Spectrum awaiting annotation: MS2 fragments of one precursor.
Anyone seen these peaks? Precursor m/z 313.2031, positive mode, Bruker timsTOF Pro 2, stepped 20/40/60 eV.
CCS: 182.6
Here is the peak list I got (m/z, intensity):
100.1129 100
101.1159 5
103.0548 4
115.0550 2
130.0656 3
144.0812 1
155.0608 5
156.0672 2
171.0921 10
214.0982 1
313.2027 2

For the [M+H]+ case the neutral comes to 313.2031 - 1.0073 = 312.1958 Da.
Searched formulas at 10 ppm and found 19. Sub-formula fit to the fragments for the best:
C18H24N4O +2.6 ppm, 95%
C8H22F2N10O +3.9 ppm, 92%
C10H28N6O3S +4.7 ppm, 85%
C11H21FN10 +7.5 ppm, 82%
The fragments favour C18H24N4O (+2.6 ppm; RDBE 9).
Explaining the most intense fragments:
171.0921 C11H11N2+, loss of C7H14N2O
155.0608 C10H7N2+, loss of C8H18N2O
100.1129 C6H14N+, loss of C12H11N3O
Cleavage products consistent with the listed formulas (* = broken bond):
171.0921 *Cc1cccc(-c2cnn(C)c2)c1
155.0608 *c1cccc(-c2cnn(C)c2)c1
100.1129 *N(CCC)C1CC1
The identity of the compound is c1c(-c2cccc(CNC(=O)N(CCC)C3CC3)c2)cnn1C, formula C18H24N4O.
